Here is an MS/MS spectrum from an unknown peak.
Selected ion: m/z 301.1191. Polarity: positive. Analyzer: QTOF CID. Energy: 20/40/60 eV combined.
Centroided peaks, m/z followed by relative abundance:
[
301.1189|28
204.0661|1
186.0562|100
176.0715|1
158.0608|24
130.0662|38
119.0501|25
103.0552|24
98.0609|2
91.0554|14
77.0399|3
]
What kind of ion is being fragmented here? [M+H]+. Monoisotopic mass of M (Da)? 300.1110. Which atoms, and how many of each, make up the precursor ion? C16H17N2O4+. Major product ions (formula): 186.0562 C11H8NO2+; 158.0608 C10H8NO+; 130.0662 C9H8N+; 91.0554 C7H7+; 77.0399 C6H5+. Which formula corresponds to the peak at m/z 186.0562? C11H8NO2+. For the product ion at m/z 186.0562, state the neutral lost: C5H9NO2. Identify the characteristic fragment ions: 77.0399 = phenyl. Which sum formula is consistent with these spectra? C16H16N2O4. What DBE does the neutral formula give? 10. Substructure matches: carboxylic acid; amide; benzene ring; pyrrolidine. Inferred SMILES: Cc1ccc(-c2ocnc2C(=O)N2CCC(C(=O)O)C2)cc1. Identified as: 1-[5-(4-methylphenyl)-1,3-oxazole-4-carbonyl]pyrrolidine-3-carboxylic acid.
